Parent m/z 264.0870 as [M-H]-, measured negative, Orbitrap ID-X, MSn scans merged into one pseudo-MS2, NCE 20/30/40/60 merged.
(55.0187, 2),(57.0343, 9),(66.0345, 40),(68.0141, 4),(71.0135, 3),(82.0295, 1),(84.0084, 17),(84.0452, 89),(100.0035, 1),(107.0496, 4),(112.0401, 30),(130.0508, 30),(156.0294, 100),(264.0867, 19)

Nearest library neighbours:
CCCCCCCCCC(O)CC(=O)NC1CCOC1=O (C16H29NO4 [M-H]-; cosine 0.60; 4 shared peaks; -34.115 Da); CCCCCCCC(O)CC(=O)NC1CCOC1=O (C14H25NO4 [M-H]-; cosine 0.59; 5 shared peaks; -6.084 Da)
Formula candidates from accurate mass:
C8H16ClN5O3 (+0.4 ppm), C7H16N5O4P (+1.1 ppm), C11H17F2NO2S (-2.0 ppm), C14H16FNOS (+2.3 ppm), C13H15NO5 (-2.8 ppm); 7 CHNOPSFCl formulas within 5 ppm
Molecular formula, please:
C13H15NO5
Deduce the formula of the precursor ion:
C13H14NO5-
Major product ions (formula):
156.0294 C6H6NO4-, 130.0508 C5H8NO3-, 112.0401 C5H6NO2-, 84.0452 C4H6NO-, 66.0345 C4H4N-
Compound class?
Carboxylic acids and derivatives
Predicted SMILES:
O=C(O)C1CC(O)CN1C(=O)OCc1ccccc1
